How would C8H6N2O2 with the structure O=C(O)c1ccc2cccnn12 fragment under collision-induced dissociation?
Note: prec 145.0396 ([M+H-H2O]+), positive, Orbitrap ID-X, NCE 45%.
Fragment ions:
abundant (over 30%):
63.0226 90.0335 117.0444
less abundant (5 to 30%):
89.0382 145.0393
low abundance (up to 5%):
51.0227 133.0393
